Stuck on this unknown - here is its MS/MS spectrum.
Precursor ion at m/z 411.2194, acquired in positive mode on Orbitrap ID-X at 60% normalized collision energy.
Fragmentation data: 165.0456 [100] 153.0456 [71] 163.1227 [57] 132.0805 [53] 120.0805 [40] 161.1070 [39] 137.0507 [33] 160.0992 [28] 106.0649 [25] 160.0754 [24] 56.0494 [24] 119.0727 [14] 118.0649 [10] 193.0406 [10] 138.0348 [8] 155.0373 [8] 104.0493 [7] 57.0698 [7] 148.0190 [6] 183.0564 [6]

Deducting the [M+H]+ adduct from the precursor gives 411.2194 - 1.0073 = 410.2121 Da.
44 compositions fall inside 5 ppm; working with C23H27FN4O2 (+0.8 ppm; RDBE 12).
Explaining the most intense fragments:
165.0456 C8H6FN2O+, loss of C15H22N2O
163.1227 C10H15N2+, loss of C13H13FN2O2
161.1070 C10H13N2+, loss of C13H15FN2O2
160.0992 C10H12N2+, loss of C13H16FN2O2
153.0456 C7H6FN2O+, loss of C16H22N2O
137.0507 C7H6FN2+, loss of C16H22N2O2
132.0805 C9H10N+, loss of C14H18FN3O2
120.0805 C8H10N+, loss of C15H18FN3O2
106.0649 C7H8N+, loss of C16H20FN3O2
Product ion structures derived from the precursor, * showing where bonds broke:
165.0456 *Cn1c2cc(F)ccc2c(=O)n1*
163.1227 *N1CCN(c2ccccc2)CC1
161.1070 *N1CCN(c2ccccc2)CC1
160.0992 *N1CCN(c2ccccc2)CC1
Assigned: 2-TERT-BUTYL-6-FLUORO-1-[2-OXO-2-(4-PHENYLPIPERAZIN-1-YL)ETHYL]-2,3-DIHYDRO-1H-INDAZOL-3-ONE / C23H27FN4O2 / CC(C)(C)n1c(=O)c2ccc(F)cc2n1CC(=O)N1CCN(c2ccccc2)CC1
